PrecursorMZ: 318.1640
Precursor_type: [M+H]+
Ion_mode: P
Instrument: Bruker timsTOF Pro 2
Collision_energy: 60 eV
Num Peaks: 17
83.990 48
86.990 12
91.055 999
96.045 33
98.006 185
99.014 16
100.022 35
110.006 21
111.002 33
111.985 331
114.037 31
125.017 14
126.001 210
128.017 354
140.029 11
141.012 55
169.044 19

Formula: C17H23N3OS
Rdbe: 8
Smiles: CCC(Cc1ccccc1)N(CC)C(=O)c1csc(CN)n1
Name: 2-(aminomethyl)-N-ethyl-N-(1-phenylbutan-2-yl)-1,3-thiazole-4-carboxamide
